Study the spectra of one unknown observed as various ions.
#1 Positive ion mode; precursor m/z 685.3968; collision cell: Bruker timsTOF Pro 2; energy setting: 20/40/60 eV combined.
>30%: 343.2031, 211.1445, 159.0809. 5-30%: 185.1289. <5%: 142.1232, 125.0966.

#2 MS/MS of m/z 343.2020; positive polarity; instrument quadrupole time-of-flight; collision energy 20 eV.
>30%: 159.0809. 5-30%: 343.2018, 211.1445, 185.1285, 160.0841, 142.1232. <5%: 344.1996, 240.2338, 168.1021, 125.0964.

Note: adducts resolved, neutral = 342.1948 from 685.3968 as [2M+H]+, 342.1947 from 343.2020 as [M+H]+.
FORMULA: C20H26N2O3
FRAGMENTS: from the [2M+H]+ precursor, 343.2031 C20H27N2O3+, 211.1445 C11H19N2O2+, 185.1289 C9H17N2O2+, 159.0809 C11H11O+
SMILES: Cc1c(C(C)NC(=O)NC2CCCC3OCCC23)oc2ccccc12
